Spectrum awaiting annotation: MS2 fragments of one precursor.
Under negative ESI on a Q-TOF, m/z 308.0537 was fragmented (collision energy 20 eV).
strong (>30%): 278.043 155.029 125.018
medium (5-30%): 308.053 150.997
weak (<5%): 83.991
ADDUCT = [M-H]-
NEUTRAL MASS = 309.0606
PRECURSOR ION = C13H14N3O2S2-
FRAGMENTS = 278.043 C12H12N3OS2-, 155.029 C6H7N2OS-, 150.997 C6H3N2OS-, 125.018 C5H5N2S-, 83.991 C3H2NS-
NEUTRAL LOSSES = CH2O (formaldehyde) to 278.043
FORMULA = C13H15N3O2S2
RDBE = 8
GROUPS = urea; thiophene; thiazole
SMILES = Cc1ccc(CNC(=O)Nc2nc3c(s2)COCC3)s1
